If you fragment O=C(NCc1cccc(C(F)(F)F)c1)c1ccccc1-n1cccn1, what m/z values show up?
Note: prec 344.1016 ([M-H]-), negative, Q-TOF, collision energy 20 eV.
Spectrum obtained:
344.1026 100 | 317.0910 2 | 200.0329 78 | 172.0384 29 | 143.0641 2 | 143.0610 5 | 116.0507 80
CCS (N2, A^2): 177.5
